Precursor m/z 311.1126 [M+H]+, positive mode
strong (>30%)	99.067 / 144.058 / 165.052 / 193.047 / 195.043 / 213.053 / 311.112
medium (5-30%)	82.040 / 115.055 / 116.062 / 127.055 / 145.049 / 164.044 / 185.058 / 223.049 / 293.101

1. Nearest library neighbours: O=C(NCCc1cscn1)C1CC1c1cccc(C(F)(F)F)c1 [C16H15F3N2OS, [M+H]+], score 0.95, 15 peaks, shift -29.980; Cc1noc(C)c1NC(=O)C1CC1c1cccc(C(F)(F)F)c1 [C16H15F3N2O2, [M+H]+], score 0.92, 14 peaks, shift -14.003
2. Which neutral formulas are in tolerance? C14H13F3N4O (+3.8 ppm), C10H18F4O6 (+4.4 ppm), C13H17F3O5 (+8.1 ppm), C19H18O2S (+8.3 ppm), C13H21ClF2N2S (-9.3 ppm); 47 CHNOPSFCl formulas within 10 ppm
3. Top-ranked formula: C14H13F3N4O
4. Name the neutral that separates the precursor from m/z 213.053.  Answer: C3H6N4
5. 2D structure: O=C(NCc1nnc[nH]1)C1CC1c1cccc(C(F)(F)F)c1
6. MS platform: Bruker timsTOF Pro 2
7. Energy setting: stepped 20/40/60 eV
